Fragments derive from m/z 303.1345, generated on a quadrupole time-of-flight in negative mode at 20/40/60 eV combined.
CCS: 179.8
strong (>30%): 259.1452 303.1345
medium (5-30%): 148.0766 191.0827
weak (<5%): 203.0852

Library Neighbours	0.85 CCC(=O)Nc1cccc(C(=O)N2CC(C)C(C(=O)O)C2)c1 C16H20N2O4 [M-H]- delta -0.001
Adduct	[M-H]-
Formula	C16H20N2O4
Fragments	259.1452 C15H19N2O2-, 191.0827 C10H11N2O2-, 148.0766 C9H10NO-
Neutral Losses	CO2 (carbon dioxide) to 259.1452
Smiles	CC(=O)NCc1ccc(C(=O)N2CCC(C)(C(=O)O)C2)cc1
